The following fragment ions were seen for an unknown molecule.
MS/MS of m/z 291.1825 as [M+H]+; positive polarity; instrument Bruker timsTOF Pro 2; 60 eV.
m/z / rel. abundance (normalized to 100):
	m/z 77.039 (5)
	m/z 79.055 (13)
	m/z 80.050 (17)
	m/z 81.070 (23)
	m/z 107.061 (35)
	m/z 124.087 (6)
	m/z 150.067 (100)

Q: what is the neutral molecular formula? C15H22N4O2. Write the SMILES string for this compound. Cc1cc(NC(=O)N2CCOC3(CCCC3)C2)nnc1C. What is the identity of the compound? N-(5,6-dimethylpyridazin-3-yl)-6-oxa-9-azaspiro[4.5]decane-9-carboxamide.
